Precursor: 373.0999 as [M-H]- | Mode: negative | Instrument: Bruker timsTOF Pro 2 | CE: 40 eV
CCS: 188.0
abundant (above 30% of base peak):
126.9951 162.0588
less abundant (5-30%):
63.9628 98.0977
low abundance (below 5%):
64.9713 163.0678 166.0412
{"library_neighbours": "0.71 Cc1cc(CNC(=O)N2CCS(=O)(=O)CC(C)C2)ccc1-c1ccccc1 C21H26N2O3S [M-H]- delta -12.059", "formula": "C16H23ClN2O4S", "precursor_ion": "C16H22ClN2O4S-", "fragments": "166.0412 C9H9ClN-, 162.0588 C6H12NO2S-, 126.9951 C6H4ClO-, 98.0977 C6H12N-, 63.9628 O2S-", "smiles": "O(c1ccc(Cl)cc1)C(C)CNC(=O)N1CCS(=O)(=O)CCC1C"}
